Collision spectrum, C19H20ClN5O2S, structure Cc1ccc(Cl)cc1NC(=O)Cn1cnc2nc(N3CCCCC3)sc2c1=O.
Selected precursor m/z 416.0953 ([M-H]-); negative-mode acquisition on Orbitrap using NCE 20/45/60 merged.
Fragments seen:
235.0659	100
416.0949	92
249.0813	73
108.0200	12
222.0702	11
41.9981	7
